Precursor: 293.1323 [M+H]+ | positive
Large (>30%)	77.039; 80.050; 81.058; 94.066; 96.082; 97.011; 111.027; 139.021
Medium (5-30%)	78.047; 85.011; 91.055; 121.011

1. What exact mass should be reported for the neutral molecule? 292.1245
2. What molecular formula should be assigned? C15H20N2O2S
3. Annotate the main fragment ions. 139.021 C7H7OS+; 121.011 C7H5S+; 111.027 C6H7S+; 97.011 C5H5S+; 96.082 C6H10N+; 94.066 C6H8N+; 85.011 C4H5S+; 80.050 C5H6N+
4. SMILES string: CCc1ccsc1C(=O)NC(C)(C)c1c(C)noc1C
5. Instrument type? Bruker timsTOF Pro 2
6. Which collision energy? 60 eV
7. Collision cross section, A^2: 170.8
